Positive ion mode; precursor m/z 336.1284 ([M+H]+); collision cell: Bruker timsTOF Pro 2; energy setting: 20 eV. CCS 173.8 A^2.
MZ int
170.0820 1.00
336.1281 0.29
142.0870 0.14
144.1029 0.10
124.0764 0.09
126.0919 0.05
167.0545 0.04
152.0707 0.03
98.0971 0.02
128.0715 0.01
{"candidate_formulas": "C12H16F3N5O3 (+1.8 ppm), C10H16ClF2N9 (+7.8 ppm), C11H24Cl2FN3O3 (+9.7 ppm); 58 CHNOPSFCl formulas within 10 ppm", "formula": "C12H16F3N5O3", "smiles": "CC1CN(C(=O)NCc2nc(C(F)(F)F)n[nH]2)CCC1C(=O)O"}
